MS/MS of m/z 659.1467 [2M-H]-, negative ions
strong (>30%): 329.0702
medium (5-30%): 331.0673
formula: C17H15ClN2O3
precursor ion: C34H29Cl2N4O6-
instrument: Bruker timsTOF Pro 2
collision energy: 20 eV
ccs: 262.5
